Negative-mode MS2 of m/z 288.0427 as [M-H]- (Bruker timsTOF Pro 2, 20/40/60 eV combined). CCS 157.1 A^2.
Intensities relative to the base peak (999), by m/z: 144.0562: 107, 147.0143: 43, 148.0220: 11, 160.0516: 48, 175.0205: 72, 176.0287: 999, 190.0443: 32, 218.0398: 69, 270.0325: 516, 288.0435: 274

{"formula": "C11H10F3N3OS", "smiles": "OC(CSc1nnc(-c2ccccc2)[nH]1)C(F)(F)F", "name": "1,1,1-trifluoro-3-[(5-phenyl-4H-1,2,4-triazol-3-yl)sulfanyl]propan-2-ol"}
